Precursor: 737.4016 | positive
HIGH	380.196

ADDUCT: [2M+Na]+
FORMULA: C20H27N3O3
FRAGMENTS: 380.196 C20H27N3NaO3+
INSTRUMENT: Bruker timsTOF Pro 2
COLLISION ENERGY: 40 eV
CCS: 274.4
